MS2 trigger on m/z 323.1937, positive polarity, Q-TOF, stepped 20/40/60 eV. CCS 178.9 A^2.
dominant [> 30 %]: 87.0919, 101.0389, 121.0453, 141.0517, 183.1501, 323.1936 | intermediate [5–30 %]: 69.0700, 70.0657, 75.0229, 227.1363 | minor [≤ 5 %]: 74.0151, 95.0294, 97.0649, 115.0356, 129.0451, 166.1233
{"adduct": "[M+H]+", "candidate_formulas": "C13H30N4OS2 (+1.0 ppm), C18H24F2N2O (+2.3 ppm), C18H27FN2S (-4.6 ppm), C21H23FN2 (+5.9 ppm), C13H24F6N2 (+6.4 ppm); 21 CHNOPSFCl formulas within 10 ppm", "formula": "C18H24F2N2O", "precursor_ion": "C18H25F2N2O+", "fragments": "227.1363 C12H17F2N2+; 183.1501 C10H19N2O+; 141.0517 C8H7F2+; 121.0453 C8H6F+; 101.0389 C8H5+; 87.0919 C4H11N2+; 70.0657 C4H8N+; 69.0700 C5H9+", "diagnostic_ions": "70.0657 = pyrrolinium (proline/pyrrolidine immonium)", "smiles": "N(C1CCN(C(=O)C2CCCC2)C1)C(C)c1cc(F)cc(F)c1", "name": "1-cyclopentanecarbonyl-N-[1-(3,5-difluorophenyl)ethyl]pyrrolidin-3-amine"}
